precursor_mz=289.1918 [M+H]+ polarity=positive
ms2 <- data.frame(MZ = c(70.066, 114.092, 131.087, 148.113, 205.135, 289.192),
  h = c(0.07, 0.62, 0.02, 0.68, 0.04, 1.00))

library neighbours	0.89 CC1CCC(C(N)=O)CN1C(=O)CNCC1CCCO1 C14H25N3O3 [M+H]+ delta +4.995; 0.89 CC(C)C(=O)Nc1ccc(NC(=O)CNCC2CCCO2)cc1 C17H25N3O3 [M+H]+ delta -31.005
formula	C17H24N2O2
rdbe	7
smiles	CC1c2ccccc2CCN1C(=O)CNCC1CCCO1
instrument	Bruker timsTOF Pro 2
collision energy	20 eV
ccs	176.5
